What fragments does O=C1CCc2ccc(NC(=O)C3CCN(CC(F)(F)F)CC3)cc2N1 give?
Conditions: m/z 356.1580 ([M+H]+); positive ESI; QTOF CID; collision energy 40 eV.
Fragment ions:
#m/z	Rel. Int.	Ion
166.0842	100	C7H11F3N+
194.0790	77	C8H11F3NO+
176.0685	28	C8H9F3N+
138.0530	11	C5H7F3N+
257.1289	9	C15H17N2O2+
112.0371	8	C3H5F3N+
110.0216	6	C3H3F3N+
163.0866	6	C9H11N2O+
